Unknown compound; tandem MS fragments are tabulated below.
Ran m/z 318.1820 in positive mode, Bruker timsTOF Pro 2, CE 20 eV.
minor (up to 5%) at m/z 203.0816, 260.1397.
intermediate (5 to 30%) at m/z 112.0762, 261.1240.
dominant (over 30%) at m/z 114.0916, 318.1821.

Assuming [M+H]+, what neutral mass results? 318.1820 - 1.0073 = 317.1747 Da.
Taking C17H23N3O3 from the 22 candidates at 10 ppm (+2.5 ppm error, RDBE 8).
Working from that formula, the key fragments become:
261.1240 C14H17N2O3+, loss of C3H7N
114.0916 C6H12NO+, loss of C11H12N2O2
112.0762 C6H10NO+, loss of C11H14N2O2
Identified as N-cyclopropyl-3-[2-(2-methylmorpholin-4-yl)acetamido]benzamide (C17H23N3O3); SMILES: CC1CN(CC(=O)Nc2cccc(C(=O)NC3CC3)c2)CCO1
